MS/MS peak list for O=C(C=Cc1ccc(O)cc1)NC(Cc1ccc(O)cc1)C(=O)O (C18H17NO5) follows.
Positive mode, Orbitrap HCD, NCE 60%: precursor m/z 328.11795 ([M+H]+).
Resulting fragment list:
65.03842[2] "C5H5+"
91.05396[54] "C7H7+"
119.04890[100] "C8H7O+"
147.04390[59] "C9H7O2+"
